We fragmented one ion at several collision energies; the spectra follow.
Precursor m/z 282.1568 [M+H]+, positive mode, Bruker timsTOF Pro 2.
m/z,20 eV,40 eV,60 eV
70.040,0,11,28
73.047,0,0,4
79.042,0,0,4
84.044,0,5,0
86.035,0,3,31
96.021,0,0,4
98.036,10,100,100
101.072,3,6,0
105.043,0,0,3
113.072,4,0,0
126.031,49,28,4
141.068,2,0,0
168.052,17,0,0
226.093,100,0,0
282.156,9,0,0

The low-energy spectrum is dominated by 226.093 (C8H12N5O3+), the high-energy spectrum by 98.036 (C3H4N3O+).
Assigned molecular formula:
C12H19N5O3
Q: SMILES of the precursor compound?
COC(C)c1noc(Cn2cnn(C(C)(C)C)c2=O)n1
